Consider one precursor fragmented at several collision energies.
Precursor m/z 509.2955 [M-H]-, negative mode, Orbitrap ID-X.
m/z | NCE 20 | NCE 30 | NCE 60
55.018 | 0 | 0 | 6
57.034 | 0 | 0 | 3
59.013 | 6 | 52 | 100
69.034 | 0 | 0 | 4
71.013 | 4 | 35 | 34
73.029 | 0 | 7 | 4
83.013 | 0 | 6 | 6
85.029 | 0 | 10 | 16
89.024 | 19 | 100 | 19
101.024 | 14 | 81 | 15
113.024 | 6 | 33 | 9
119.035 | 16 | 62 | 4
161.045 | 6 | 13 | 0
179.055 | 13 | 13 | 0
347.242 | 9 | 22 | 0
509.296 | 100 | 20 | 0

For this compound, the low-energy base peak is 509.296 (C24H45O11-) and the high-energy base peak is 59.013 (C2H3O2-).
{"formula": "C24H46O11", "smiles": "CCCCCCCCCCCCOC1OC(CO)C(OC2OC(CO)C(O)C(O)C2O)C(O)C1O"}
